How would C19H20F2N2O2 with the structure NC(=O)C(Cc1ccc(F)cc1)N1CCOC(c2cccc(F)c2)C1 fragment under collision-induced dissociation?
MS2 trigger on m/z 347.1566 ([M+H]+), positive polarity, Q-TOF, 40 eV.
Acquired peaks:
# m/z|Abund|label
72.045|15|C3H6NO+
100.063|26|C4H8N2O+
103.054|25|C8H7+
109.045|44|C7H6F+
120.081|17|C8H10N+
123.061|63|C8H8F+
124.060|15|
135.061|24|
136.057|26|
138.072|47|C8H9FN+
147.061|18|C10H8F+
148.057|17|
150.072|44|C9H9FN+
162.072|13|
164.088|88|
182.098|18|
192.082|21|C11H11FNO+
302.136|100|C18H18F2NO+
